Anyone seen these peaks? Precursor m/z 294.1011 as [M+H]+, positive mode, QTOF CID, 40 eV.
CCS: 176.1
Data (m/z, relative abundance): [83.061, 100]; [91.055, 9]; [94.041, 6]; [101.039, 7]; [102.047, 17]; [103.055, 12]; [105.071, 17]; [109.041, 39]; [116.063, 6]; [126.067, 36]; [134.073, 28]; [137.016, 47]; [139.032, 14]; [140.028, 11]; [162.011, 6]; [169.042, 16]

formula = C14H16ClN3O2
smiles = COCC(NC(=O)c1ccnn1C)c1ccc(Cl)cc1
name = N-[1-(4-chlorophenyl)-2-methoxyethyl]-1-methyl-1H-pyrazole-5-carboxamide
